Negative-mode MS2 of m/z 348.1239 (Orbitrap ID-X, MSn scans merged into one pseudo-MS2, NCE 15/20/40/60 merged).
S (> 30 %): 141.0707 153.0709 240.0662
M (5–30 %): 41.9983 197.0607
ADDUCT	[M-H]-
CANDIDATE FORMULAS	C21H19NO4 (-0.7 ppm), C14H25ClN3O3P (-2.9 ppm), C15H28NO2PS2 (+3.6 ppm), C10H22ClF2N5O4 (-4.8 ppm); 35 CHNOPSFCl formulas within 5 ppm
FORMULA	C21H19NO4
FRAGMENTS	240.0662 C14H10NO3-, 197.0607 C13H9O2-, 153.0709 C12H9-, 141.0707 C11H9-, 41.9983 CNO-
SMILES	O(Cc1ccccc1)C(=O)NC(Cc1ccc2ccccc2c1)C(=O)O
